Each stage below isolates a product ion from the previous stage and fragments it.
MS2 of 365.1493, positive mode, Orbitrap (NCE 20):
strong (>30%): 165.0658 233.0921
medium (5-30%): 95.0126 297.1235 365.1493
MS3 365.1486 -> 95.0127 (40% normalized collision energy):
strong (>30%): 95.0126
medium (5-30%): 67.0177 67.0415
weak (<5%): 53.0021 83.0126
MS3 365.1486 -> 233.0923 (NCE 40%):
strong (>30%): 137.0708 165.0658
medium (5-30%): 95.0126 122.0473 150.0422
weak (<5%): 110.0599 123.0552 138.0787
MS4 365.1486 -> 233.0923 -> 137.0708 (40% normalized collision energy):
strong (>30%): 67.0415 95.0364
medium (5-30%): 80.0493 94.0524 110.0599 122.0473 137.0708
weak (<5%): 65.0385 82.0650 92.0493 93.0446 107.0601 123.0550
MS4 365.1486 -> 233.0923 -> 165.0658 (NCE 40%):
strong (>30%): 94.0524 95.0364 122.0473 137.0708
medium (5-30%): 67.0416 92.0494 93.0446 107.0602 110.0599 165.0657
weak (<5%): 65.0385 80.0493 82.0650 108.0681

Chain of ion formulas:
C21H21N2O4+ -(C16H18N2O2)-> C5H3O2+
C21H21N2O4+ -(C9H8O)-> C12H13N2O3+ -(C5H4O2)-> C7H9N2O+
C21H21N2O4+ -(C9H8O)-> C12H13N2O3+ -(C4H4O)-> C8H9N2O2+
Adduct: [M+H]+. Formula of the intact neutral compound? C21H20N2O4. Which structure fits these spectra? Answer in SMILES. c1coc(C(=O)Nc2cc(NC(=O)CCc3ccccc3)ccc2OC)c1.
